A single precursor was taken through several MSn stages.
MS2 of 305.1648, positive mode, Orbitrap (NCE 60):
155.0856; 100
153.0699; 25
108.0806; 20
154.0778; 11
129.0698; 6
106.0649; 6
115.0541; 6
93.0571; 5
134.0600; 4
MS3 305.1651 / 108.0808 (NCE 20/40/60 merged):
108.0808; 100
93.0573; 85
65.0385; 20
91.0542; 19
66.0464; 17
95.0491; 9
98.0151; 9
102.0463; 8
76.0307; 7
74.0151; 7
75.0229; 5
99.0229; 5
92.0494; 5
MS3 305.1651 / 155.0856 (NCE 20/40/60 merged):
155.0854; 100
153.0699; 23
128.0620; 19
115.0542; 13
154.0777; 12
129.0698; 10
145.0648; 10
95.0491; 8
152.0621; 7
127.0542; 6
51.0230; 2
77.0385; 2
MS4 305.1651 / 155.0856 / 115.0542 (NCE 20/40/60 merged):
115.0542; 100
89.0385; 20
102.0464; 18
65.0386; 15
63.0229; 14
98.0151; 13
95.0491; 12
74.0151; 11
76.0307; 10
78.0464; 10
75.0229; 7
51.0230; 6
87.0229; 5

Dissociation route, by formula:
C20H21N2O+, minus C13H11NO gives C7H10N+
C20H21N2O+, minus C8H10N2O gives C12H11+, minus C3H4 gives C9H7+
{"adduct": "[M+H]+", "formula": "C20H20N2O", "smiles": "Cc1ccc(N)cc1C(=O)NC(C)c1cccc2ccccc12"}
